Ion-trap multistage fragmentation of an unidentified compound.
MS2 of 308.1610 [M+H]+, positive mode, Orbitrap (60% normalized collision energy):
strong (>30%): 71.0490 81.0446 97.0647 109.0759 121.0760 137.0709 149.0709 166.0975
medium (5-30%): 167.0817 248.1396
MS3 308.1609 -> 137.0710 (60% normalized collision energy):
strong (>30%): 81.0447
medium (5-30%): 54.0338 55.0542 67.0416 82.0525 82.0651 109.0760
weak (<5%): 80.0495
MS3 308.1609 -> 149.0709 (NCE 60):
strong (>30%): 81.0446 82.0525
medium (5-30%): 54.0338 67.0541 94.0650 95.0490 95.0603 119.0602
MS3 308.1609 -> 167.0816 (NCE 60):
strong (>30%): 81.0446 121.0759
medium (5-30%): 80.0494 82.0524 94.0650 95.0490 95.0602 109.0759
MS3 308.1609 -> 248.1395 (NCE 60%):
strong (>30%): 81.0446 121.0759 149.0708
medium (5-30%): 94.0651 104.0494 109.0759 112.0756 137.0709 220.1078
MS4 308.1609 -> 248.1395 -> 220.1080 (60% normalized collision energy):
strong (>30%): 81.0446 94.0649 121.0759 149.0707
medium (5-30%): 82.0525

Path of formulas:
C15H22N3O4+ -(C8H13NO3)-> C7H9N2O+
C15H22N3O4+ -(C7H13NO3)-> C8H9N2O+
C15H22N3O4+ -(C2H4O2)-> C13H18N3O2+ -(C2H4)-> C11H14N3O2+
So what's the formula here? C15H21N3O4
Translate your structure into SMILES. O=C(O)CC1(NC(=O)C2CCc3cncn3C2)CCCOC1
